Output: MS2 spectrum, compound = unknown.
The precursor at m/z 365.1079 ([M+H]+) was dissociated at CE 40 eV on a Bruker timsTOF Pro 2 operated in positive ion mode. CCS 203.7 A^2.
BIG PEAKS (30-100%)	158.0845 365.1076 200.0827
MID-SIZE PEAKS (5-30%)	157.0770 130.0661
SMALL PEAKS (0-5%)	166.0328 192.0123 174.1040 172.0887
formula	C19H16N4O2S
smiles	Cc1oc(-c2cccs2)nc1C(=O)NCc1ccc(-n2ccnc2)cc1
